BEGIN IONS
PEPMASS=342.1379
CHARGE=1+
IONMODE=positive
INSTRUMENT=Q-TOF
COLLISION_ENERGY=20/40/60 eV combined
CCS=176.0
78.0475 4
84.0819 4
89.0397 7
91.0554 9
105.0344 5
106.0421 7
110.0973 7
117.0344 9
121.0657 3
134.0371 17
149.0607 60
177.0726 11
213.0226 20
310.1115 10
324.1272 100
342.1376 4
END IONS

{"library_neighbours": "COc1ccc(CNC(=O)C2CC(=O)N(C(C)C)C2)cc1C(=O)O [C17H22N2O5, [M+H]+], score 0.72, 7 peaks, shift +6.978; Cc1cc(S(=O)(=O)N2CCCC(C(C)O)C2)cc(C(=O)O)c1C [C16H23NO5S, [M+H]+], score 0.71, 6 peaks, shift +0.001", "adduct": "[M+H]+", "neutral_mass": "341.1297", "formula": "C16H23NO5S", "fragments": "324.1272 C16H22NO4S+, 213.0226 C9H9O4S+, 149.0607 C9H9O2+", "neutral_losses": "H2O (water) to 324.1272", "diagnostic_ions": "105.0344 = benzoyl", "smiles": "CC(O)C1CCCCN1S(=O)(=O)c1ccc(C)c(C(=O)OC)c1", "name": "methyl 5-{[2-(1-hydroxyethyl)piperidin-1-yl]sulfonyl}-2-methylbenzoate"}
